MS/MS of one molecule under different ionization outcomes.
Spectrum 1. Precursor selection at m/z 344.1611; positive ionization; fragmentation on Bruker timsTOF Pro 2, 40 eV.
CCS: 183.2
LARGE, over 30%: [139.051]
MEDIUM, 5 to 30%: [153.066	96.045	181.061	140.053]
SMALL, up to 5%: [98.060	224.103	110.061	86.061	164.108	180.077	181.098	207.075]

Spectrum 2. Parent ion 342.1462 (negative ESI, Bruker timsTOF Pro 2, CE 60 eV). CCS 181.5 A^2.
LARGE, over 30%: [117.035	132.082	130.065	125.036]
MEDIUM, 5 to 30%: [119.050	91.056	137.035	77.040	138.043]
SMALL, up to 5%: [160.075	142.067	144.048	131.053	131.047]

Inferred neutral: 343.1538 from 344.1611 as [M+H]+, 343.1535 from 342.1462 as [M-H]-
{"formula": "C18H21N3O4", "fragments": "from the [M-H]- precursor, 132.082 C9H10N-, 130.065 C9H8N-, 125.036 C5H5N2O2-, 119.050 C8H7O-, 117.035 C8H5O-", "smiles": "Cc1[nH]c(=O)[nH]c(=O)c1CCC(=O)N1CCOCC1c1ccccc1"}
